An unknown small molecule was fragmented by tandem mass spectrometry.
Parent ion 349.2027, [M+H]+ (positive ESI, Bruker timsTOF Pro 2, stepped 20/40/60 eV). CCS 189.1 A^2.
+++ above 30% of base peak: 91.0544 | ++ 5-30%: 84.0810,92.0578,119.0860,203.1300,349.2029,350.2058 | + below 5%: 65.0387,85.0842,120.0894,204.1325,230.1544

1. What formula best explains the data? C21H24N4O
2. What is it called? 2-{[1-(2-phenylbutanoyl)piperidin-4-yl]amino}pyridine-3-carbonitrile
3. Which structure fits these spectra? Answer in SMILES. CCC(C(=O)N1CCC(Nc2ncccc2C#N)CC1)c1ccccc1
